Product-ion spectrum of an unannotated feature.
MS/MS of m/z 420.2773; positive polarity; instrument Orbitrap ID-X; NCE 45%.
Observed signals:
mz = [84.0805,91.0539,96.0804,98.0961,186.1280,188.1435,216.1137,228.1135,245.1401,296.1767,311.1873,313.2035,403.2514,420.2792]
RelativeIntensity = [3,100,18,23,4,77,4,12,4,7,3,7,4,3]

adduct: [M+H]+
formula: C25H33N5O
smiles: c1(CN2CCC(CN3CC(C)CN(c4cccc(C(=N)N)c4)C3=O)CC2)ccccc1
